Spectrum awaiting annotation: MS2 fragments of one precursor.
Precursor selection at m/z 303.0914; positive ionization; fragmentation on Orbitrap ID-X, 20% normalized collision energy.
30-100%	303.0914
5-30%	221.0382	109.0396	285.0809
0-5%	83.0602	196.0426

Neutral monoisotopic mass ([M+H]+): 303.0914 - 1.0073 = 302.0841 Da
Accurate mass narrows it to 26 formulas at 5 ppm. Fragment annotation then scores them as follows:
C8H13F3N4O5 +1.1 ppm, 57%
C14H14N4O2S +1.2 ppm, 100%
C11H15FN4O3S -2.5 ppm, 91%
C13H16ClFN2O3 +2.6 ppm, 98%
C12H19N2O3PS -4.2 ppm, 91%
Going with C14H14N4O2S here - most fragments fit it, +1.2 ppm off, RDBE 10.
How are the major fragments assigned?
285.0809 C14H13N4OS+, loss of water (H2O)
221.0382 C10H9N2O2S+, loss of C4H6N2
109.0396 C5H5N2O+, loss of C9H10N2OS
83.0602 C4H7N2+, loss of C10H8N2O2S
Fragments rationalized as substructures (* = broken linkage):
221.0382 *C(=O)Nc1nc2ccc(OCC)cc2s1
109.0396 *C(=O)c1ccnn1C
83.0602 *c1ccnn1C
Structure: CCOc1ccc2nc(NC(=O)c3ccnn3C)sc2c1 (C14H14N4O2S).
